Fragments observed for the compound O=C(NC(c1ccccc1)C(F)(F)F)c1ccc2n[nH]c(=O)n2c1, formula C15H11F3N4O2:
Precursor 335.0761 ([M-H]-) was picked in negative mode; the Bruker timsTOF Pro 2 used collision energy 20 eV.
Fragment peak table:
strong (>30%): 335.076 295.064
medium (5-30%): 315.070 275.057
weak (<5%): 249.078 239.063 180.027
Ion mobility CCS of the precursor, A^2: 173.9
